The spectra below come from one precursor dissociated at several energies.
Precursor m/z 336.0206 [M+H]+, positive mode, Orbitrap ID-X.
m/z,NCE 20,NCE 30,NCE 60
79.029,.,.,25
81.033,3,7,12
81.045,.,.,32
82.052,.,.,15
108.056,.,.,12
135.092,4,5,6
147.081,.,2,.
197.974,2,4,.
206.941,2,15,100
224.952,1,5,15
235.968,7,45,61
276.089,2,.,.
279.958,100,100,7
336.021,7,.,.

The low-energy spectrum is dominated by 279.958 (C6H7IN3O2+), the high-energy spectrum by 206.941 (C4H4IN2+).
- Can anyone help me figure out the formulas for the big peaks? 279.958 C6H7IN3O2+, 235.968 C5H7IN3+, 206.941 C4H4IN2+, 108.056 C5H6N3+, 82.052 C4H6N2+, 81.045 C4H5N2+, 81.033 C5H5O+, 79.029 C4H3N2+
- Give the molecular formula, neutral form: C10H14IN3O2
- Can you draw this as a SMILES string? CC(C)(C)OC(=O)N1Cc2[nH]nc(I)c2C1
